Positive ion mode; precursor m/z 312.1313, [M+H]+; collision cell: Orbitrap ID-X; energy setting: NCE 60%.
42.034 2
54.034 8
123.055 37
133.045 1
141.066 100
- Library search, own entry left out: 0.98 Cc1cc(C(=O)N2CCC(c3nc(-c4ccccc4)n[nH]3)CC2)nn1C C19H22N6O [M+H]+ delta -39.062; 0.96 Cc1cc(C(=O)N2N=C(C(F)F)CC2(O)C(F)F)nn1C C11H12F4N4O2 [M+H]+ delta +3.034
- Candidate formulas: C15H16F3N3O (-1.7 ppm), C10H22N3O6P (-1.9 ppm), C11H22ClN3O5 (-2.5 ppm), C12H17N5O5 (+3.4 ppm), C12H25NO4S2 (+4.9 ppm); 18 CHNOPSFCl formulas within 5 ppm
- Composition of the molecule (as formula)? C15H16F3N3O
- How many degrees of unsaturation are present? 8
- Structure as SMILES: Cc1cc(C(=O)NCCc2ccc(C(F)(F)F)cc2)nn1C
